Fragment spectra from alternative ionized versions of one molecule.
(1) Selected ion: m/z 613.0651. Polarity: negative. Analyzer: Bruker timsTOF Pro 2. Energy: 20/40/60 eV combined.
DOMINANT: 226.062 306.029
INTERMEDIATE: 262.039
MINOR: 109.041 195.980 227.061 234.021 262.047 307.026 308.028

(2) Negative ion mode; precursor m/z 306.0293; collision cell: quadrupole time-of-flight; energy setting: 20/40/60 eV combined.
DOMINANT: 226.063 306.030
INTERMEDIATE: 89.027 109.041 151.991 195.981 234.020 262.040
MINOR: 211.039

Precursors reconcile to 307.0362 from 613.0651 as [2M-H]-, 307.0366 from 306.0293 as [M-H]-.
{"formula": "C13H10ClN3O4", "fragments": "from the [M-H]- precursor, 262.040 C12H9ClN3O2-; 226.063 C12H8N3O2-; 195.981 C8H3ClNO3-; 109.041 C5H5N2O-; 89.027 C6H3N-", "name": "3-chloro-5-(1-methyl-6-oxo-1,6-dihydropyridazine-3-amido)benzoic acid", "smiles": "Cn1nc(C(=O)Nc2cc(Cl)cc(C(=O)O)c2)ccc1=O"}
